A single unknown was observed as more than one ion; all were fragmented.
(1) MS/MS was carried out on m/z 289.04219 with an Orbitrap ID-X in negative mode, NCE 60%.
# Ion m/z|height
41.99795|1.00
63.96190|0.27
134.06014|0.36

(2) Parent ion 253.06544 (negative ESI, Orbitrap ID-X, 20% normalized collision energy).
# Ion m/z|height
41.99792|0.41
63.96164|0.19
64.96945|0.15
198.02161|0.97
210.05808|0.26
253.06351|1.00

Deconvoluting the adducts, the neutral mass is 254.0728 from 289.04219 as [M+Cl]-, 254.0727 from 253.06544 as [M-H]-.
Anyone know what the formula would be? C11H14N2O3S. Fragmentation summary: from the [M+Cl]- precursor, 63.96190 O2S-, 41.99795 CNO-. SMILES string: C1CC1NS(=O)(=O)c1ccc(C)c(C(N)=O)c1.
